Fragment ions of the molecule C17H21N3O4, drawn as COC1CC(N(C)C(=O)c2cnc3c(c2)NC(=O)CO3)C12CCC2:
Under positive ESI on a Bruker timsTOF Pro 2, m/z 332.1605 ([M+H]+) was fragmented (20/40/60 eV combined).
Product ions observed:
big peaks, over 30%: m/z 177.030,332.161
mid-size peaks, 5 to 30%: m/z 77.039,79.029,93.045,93.070,121.040,149.035
small peaks, up to 5%: m/z 91.054,180.076,208.073,300.134
Collision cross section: 185.2
